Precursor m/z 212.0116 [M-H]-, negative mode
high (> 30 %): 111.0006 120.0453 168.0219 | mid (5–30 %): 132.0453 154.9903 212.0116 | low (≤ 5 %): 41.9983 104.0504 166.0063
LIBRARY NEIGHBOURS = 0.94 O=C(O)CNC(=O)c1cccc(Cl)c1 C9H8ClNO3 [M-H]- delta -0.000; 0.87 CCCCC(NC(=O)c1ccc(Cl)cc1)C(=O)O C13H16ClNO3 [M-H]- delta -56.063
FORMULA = C9H8ClNO3
NEUTRAL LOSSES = CO2 (carbon dioxide) to 168.0219
CLASS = Organic acids and derivatives > Carboxylic acids and derivatives
GROUPS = carboxylic acid, amide, benzene ring, aryl chloride
SMILES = O=C(O)CNC(=O)c1ccc(Cl)cc1
NAME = 2-[(4-chlorophenyl)carbonylamino]acetic acid
INSTRUMENT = Orbitrap ID-X
COLLISION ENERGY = 30% (normalized)
